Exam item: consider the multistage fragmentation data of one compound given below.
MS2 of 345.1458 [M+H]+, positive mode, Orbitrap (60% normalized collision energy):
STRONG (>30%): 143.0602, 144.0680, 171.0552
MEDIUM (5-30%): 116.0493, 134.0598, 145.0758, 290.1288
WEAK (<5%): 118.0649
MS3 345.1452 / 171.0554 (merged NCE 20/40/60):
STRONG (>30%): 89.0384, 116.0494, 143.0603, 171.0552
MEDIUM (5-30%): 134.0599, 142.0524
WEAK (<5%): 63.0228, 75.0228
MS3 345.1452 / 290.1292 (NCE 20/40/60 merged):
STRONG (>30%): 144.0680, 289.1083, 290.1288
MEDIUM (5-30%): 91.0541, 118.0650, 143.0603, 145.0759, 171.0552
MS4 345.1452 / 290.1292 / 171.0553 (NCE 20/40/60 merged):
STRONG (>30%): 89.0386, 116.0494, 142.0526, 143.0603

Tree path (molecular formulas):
C19H17N6O+, minus C9H10N4 gives C10H7N2O+
{"formula": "C19H16N6O", "smiles": "Cc1nc(-c2cccc(NC(=O)c3ccc(-n4ccnc4)cc3)c2)n[nH]1"}
